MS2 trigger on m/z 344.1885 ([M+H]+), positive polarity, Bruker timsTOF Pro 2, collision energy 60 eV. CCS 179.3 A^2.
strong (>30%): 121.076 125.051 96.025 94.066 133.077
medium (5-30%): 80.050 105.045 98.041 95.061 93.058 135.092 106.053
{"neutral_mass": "343.1808", "precursor_ion": "C18H23FN5O+", "fragments": "135.092 C8H11N2+, 125.051 C6H6FN2+, 121.076 C7H9N2+, 98.041 C5H5FN+, 96.025 C5H3FN+, 94.066 C6H8N+", "formula": "C18H22FN5O", "rdbe": "10", "groups": "lactam; aniline nitrogen; pyridine; pyrazole; aryl fluoride", "name": "(5R,6S)-1-cyclopropyl-5-{[(5-fluoropyridin-2-yl)amino]methyl}-6-(1-methyl-1H-pyrazol-4-yl)piperidin-2-one", "smiles": "c1nn(C)cc1C1C(CNc2ccc(F)cn2)CCC(=O)N1C1CC1"}
